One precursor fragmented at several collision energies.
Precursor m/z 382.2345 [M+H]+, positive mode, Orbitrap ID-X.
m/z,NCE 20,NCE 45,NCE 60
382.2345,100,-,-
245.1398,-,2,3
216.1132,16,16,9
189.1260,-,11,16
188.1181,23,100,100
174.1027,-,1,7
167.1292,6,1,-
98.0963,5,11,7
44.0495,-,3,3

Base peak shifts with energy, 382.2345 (C20H28N7O+) first, then 188.1181 (C11H14N3+) at the top of the ramp.
{"formula": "C20H27N7O", "smiles": "Cc1nc2c(c(C)nn2C)c(C)c1CC(=O)N1CCCC(Cn2ccnn2)C1"}
